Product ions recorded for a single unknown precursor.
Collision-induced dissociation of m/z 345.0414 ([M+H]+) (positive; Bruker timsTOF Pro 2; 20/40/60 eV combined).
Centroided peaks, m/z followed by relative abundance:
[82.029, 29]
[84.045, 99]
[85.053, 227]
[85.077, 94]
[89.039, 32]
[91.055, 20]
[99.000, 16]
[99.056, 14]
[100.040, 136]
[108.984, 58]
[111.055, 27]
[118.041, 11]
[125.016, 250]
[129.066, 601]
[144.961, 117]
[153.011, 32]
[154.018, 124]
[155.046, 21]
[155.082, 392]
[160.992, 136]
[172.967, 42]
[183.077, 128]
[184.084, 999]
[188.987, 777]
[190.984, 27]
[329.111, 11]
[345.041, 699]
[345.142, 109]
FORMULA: C14H14Cl2N2O4
SMILES: CC(Oc1ccc(Cl)c(Cl)c1)C(=O)N1CC2(CNC(=O)O2)C1
